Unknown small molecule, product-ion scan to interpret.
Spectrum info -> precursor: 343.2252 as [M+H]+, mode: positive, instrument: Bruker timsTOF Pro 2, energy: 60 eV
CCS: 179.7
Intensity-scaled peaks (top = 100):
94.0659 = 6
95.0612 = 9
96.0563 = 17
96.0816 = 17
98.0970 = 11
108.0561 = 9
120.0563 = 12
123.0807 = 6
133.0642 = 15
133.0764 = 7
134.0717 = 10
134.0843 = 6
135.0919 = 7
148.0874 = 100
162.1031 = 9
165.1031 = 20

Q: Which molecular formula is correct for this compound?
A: C18H26N6O
Q: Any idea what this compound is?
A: N-(1-{[(2R,3S)-2-(1-methyl-1H-imidazol-2-yl)oxolan-3-yl]methyl}piperidin-4-yl)pyridazin-3-amine
Q: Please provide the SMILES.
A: Cn1ccnc1C1OCCC1CN1CCC(Nc2cccnn2)CC1
